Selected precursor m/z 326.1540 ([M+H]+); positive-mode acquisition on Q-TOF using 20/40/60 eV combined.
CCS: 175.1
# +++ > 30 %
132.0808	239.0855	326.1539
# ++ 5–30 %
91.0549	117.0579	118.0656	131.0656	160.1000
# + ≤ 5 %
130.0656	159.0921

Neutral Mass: 325.1460
Precursor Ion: C15H24N3O3S+
Formula: C15H23N3O3S
Name: 3-(1-methanesulfonyl-2,3,4,5-tetrahydro-1H-1,4-benzodiazepin-4-yl)-N,N-dimethylpropanamide
Smiles: C(CC(=O)N(C)C)N1CCN(S(C)(=O)=O)c2ccccc2C1
